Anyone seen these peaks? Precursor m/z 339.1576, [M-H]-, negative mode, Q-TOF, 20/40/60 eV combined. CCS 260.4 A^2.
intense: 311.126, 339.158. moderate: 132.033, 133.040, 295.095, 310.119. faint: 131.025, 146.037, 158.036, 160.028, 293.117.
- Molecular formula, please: C17H20N6O2
- Structure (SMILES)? CCOc1nc2cc(C(=O)NCc3ccnc(N(C)C)n3)ccc2[nH]1
